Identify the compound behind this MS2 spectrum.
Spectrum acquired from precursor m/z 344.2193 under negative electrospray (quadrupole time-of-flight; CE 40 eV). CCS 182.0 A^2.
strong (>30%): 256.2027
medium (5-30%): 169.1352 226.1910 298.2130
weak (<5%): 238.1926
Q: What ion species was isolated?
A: [M+HCOO]-
Q: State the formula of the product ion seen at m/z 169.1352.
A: C9H17N2O-
Q: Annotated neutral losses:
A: CH2O2 (formic acid from the adduct) to 298.2130
Q: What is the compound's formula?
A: C15H29N3O3
Q: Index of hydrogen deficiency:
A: 3
Q: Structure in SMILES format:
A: CC(=O)NC(C(=O)NCC(C)(C)N1CCOCC1)C(C)C
